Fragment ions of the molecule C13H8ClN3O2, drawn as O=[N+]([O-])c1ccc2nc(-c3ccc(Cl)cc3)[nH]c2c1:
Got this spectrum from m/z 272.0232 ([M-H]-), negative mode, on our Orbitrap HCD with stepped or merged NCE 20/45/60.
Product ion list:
m=115.0297 h=18.8
m=214.0296 h=2.0
m=226.0295 h=11.0
m=242.0243 h=31.9
m=272.0221 h=100.0
